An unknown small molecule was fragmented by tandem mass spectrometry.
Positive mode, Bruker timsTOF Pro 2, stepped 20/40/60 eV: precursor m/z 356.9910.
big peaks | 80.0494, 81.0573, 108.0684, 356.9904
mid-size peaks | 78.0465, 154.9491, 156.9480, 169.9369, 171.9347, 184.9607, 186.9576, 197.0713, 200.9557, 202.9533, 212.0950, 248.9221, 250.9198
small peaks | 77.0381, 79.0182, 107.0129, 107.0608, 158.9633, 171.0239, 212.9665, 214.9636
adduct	[M+H]+
neutral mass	355.9830
precursor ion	C13H14BrN2O3S+
fragments	248.9221 C7H6BrO3S+; 184.9607 C7H6BrO+; 108.0684 C6H8N2+; 80.0494 C5H6N+; 78.0465 C6H6+
diagnostic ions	77.0381 = phenyl
formula	C13H13BrN2O3S
rdbe	8
groups	methoxy, aniline nitrogen, sulfonamide, benzene ring, pyridine, aryl bromide
smiles	COc1cc(S(=O)(=O)Nc2cccc(C)n2)ccc1Br
